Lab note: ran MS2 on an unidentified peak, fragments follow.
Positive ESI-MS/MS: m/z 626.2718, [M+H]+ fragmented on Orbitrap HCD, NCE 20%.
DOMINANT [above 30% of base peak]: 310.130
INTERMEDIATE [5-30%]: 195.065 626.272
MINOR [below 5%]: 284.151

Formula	C33H35N7O6
Smiles	C=CC(=O)Nc1cc(Nc2ncc(C(=O)Nc3cc(NC(=O)c4cc(OC)c(OC)c(OC)c4)ccc3C)c(NC)n2)ccc1C
Name	CHMFL-BMX-078
